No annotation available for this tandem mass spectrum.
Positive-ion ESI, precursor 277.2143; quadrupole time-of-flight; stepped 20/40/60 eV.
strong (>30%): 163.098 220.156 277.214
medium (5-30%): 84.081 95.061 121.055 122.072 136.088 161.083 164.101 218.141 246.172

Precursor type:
[M+H]+
Which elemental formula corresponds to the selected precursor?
C14H25N6+
Which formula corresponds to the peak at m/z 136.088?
C7H10N3+
Neutral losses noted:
CH5N (methylamine) to 246.172
Empirical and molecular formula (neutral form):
C14H24N6
Determine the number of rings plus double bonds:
6
Structure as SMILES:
CN1CCN(c2nccnc2N2CCN(C)CC2)CC1
